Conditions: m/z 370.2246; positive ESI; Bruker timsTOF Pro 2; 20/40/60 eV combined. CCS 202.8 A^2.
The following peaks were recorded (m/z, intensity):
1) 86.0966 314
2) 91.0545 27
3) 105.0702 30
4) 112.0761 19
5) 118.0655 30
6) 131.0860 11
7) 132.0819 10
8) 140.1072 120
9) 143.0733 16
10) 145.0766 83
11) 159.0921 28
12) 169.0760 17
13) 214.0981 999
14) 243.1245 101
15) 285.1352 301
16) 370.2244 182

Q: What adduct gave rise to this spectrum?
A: [M+H]+
Q: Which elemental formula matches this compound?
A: C20H27N5O2
Q: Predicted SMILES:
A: Cc1nn(-c2ccc(C)cc2C)nc1C(=O)NCCC(=O)N1CCCCC1
